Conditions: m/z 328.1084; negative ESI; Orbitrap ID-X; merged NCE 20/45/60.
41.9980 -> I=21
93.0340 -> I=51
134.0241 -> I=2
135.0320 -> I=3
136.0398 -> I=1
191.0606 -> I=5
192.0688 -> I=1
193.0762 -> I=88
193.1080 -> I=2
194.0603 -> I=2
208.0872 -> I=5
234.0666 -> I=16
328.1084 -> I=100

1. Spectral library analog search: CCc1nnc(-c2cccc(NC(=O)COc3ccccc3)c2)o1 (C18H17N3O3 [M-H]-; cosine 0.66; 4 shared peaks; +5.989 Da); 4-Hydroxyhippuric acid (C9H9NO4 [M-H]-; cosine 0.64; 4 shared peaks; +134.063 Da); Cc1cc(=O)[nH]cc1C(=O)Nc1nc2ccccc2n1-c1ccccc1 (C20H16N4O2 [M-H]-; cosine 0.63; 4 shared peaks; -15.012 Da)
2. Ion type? [M-H]-
3. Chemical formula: C20H15N3O2
4. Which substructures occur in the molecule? amide, phenol, benzene ring, pyridine
5. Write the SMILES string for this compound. C(=O)(NNc1c2ccccc2nc2ccccc12)c1ccc(O)cc1
6. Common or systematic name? N'-(acridin-9-yl)-4-hydroxybenzohydrazide
